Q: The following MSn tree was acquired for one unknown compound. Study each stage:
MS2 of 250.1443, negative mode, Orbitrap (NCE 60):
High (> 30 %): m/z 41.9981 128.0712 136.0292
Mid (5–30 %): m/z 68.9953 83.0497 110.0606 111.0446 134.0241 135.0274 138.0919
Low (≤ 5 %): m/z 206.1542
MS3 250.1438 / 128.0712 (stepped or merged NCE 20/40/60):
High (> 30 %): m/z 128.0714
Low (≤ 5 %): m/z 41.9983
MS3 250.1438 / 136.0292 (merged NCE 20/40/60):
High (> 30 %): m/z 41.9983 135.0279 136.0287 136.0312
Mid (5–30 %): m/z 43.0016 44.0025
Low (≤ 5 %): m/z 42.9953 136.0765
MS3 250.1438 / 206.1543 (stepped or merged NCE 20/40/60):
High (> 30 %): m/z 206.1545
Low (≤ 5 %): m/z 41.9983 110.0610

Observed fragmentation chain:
C14H20NO3-, minus C8H10O gives C6H10NO2-
C14H20NO3-, minus CO2 gives C13H20NO-
Question: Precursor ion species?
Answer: [M-H]-
Question: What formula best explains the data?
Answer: C14H21NO3
Question: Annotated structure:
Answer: C1(NC(=O)C2CC23CCCC3)(C(=O)O)CCCC1
